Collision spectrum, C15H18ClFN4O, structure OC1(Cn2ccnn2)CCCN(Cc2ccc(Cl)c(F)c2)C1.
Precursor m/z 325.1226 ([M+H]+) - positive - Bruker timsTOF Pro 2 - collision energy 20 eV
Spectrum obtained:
| m/z | rel. int. |
|---|---|
| 325.123 | 100 |
| 143.006 | 37 |
| 238.080 | 26 |
| 256.091 | 11 |
| 114.092 | 5 |
| 226.080 | 5 |
| 307.112 | 4 |
| 96.081 | 4 |
| 297.117 | 3 |
| 85.065 | 3 |
| 186.050 | 2 |
Ion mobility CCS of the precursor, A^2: 170.7
